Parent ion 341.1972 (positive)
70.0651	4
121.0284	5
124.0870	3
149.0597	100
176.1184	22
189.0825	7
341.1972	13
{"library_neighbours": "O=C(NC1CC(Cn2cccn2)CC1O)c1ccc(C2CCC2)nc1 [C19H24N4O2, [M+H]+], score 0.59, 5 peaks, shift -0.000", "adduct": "[M+H]+", "formula": "C19H24N4O2", "groups": "amide, benzene ring, piperidine", "smiles": "CCOc1ccc(C(=O)NC2CCCN(c3ccc(C)nn3)C2)cc1", "instrument": "Orbitrap ID-X", "collision_energy": "30% (normalized)"}
